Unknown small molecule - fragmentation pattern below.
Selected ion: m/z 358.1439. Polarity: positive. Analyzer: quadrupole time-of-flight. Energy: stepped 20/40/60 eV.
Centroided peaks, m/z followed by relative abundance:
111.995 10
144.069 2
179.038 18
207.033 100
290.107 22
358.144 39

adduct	[M+H]+
formula	C18H20ClN5O
name	1-{6-chloro-2-ethylimidazo[1,2-a]pyridine-3-carbonyl}-3-(1H-imidazol-1-yl)piperidine
smiles	n1c(CC)c(C(=O)N2CCCC(n3ccnc3)C2)n2cc(Cl)ccc12
